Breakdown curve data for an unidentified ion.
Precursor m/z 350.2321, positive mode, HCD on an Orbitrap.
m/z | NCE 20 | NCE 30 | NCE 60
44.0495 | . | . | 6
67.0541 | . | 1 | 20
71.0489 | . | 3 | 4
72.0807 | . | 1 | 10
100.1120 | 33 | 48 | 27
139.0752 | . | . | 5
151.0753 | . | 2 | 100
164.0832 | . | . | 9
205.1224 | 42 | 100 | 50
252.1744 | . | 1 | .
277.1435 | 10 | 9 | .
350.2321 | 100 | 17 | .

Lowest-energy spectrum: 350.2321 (C20H32NO4+) on top. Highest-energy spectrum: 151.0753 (C9H11O2+) on top.
ADDUCT: [M+H]+
FORMULA: C20H31NO4
SMILES: CCN(CC)CCOC(=O)C1(c2ccc(OC)c(OC)c2)CCCC1
